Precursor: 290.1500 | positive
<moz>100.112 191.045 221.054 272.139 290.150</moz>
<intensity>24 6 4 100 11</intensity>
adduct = [M+H]+
candidate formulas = C15H19N3O3 (+0.3 ppm), C7H21ClFN7O2 (-0.7 ppm), C8H19N9OS (-2.1 ppm), C12H23ClF3NO (+2.4 ppm), C9H20N7O2P (+3.9 ppm); 11 CHNOPSFCl formulas within 5 ppm
formula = C15H19N3O3
fragments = 272.139 C15H18N3O2+; 100.112 C6H14N+
neutral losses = H2O (water) to 272.139
smiles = c1ccc2c(C(=O)N(CC)CC(C)(C)O)n[nH]c(=O)c2c1
instrument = Orbitrap ID-X
collision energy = NCE 15%
